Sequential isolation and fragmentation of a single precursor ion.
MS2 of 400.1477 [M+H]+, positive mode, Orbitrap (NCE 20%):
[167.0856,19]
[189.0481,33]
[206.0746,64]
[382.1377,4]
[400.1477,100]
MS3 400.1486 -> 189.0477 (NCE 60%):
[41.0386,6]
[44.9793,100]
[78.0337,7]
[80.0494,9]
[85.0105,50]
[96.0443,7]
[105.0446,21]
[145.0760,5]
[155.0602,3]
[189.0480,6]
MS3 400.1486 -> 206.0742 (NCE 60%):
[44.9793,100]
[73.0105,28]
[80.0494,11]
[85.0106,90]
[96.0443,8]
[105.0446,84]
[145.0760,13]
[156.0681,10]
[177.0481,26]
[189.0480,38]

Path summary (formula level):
C24H22N3OS+ -(C14H13NO)-> C10H9N2S+
C24H22N3OS+ -(C14H10O)-> C10H12N3S+
Formula: C24H21N3OS
Class: Benzenoids > Benzene and substituted derivatives > Diphenylmethanes
Smiles: O=C(NCCc1csc(-c2ccccn2)n1)C(c1ccccc1)c1ccccc1
